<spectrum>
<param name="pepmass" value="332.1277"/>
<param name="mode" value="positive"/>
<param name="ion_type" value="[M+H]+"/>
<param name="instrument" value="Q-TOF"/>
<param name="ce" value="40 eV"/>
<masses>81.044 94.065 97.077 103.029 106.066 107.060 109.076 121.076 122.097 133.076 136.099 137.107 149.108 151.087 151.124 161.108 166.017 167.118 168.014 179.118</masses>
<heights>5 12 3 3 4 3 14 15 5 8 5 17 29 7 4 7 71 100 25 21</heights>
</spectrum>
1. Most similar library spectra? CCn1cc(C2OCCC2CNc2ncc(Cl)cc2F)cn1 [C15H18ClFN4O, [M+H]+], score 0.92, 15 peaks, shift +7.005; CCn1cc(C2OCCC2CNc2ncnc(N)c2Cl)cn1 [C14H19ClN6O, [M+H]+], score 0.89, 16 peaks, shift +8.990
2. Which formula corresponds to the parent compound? C16H18ClN5O
3. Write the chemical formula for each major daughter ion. 179.118 C10H15N2O+; 167.118 C9H15N2O+; 166.017 C7H5ClN3+; 149.108 C9H13N2+; 137.107 C8H13N2+; 121.076 C7H9N2+; 109.076 C6H9N2+; 94.065 C6H8N+
4. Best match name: rac-5-chloro-6-({[(2R,3S)-2-(1-ethyl-1H-pyrazol-4-yl)oxolan-3-yl]methyl}amino)pyridine-3-carbonitrile
5. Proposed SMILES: CCn1cc(C2OCCC2CNc2ncc(C#N)cc2Cl)cn1
